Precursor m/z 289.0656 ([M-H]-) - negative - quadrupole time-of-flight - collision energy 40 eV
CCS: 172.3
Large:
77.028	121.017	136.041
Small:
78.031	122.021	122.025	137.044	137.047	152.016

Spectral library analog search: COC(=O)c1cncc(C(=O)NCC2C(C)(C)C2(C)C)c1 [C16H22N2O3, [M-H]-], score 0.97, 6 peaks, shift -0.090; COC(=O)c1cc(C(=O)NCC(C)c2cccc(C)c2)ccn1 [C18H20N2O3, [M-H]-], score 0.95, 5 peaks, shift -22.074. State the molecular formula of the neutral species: C14H14N2O3S. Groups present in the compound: ester, amide, methoxy, pyridine, thiophene. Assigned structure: c1c(C(=O)NCCc2ccsc2)cncc1C(=O)OC. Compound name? methyl 5-{[2-(thiophen-3-yl)ethyl]carbamoyl}pyridine-3-carboxylate.
